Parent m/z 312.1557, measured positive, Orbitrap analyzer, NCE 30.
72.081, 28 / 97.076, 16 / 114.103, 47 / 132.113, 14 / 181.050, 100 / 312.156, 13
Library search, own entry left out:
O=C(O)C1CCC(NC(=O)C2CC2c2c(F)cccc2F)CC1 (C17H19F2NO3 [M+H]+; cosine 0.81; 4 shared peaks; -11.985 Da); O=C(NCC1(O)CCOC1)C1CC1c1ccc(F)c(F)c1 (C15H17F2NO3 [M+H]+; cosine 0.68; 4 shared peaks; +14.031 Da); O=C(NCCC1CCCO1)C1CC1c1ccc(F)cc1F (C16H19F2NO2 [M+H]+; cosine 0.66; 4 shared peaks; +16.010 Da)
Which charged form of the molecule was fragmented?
[M+H]+
Candidate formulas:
C14H21N3O5 (+1.0 ppm), C17H26ClNS (+3.1 ppm), C13H26ClNO5 (-4.9 ppm); 15 CHNOPSFCl formulas within 5 ppm
Identify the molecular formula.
C14H21N3O5
Label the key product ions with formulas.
181.050 C9H9O4+, 132.113 C5H14N3O+, 114.103 C5H12N3+, 97.076 C5H9N2+
What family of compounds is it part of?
Benzene and substituted derivatives / Benzoic acids and derivatives
What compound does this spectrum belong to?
Leonurine
2D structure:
COc1cc(C(=O)OCCCCN=C(N)N)cc(OC)c1O
Family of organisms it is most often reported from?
Lamiaceae
